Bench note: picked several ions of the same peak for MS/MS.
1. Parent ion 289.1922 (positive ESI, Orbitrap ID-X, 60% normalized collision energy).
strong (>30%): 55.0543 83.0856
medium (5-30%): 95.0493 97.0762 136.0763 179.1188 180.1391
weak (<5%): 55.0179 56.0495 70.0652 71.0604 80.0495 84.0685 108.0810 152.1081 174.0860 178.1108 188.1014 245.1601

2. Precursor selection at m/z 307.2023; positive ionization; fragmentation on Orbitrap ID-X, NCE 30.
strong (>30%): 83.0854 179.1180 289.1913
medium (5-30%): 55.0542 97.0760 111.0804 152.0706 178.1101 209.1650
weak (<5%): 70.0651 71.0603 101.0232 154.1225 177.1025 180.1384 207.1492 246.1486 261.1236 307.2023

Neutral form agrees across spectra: 306.1955 from 289.1922 as [M+H-H2O]+; 306.1950 from 307.2023 as [M+H]+.
- Deduce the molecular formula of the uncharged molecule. C17H26N2O3
- Main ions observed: from the [M+H]+ precursor, 289.1913 C17H25N2O2+, 179.1180 C10H15N2O+, 178.1101 C10H14N2O+, 111.0804 C7H11O+, 83.0854 C6H11+
- Inferred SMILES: O=C(C1CCCCC1)N1CCN(CC(O)c2ccco2)CC1
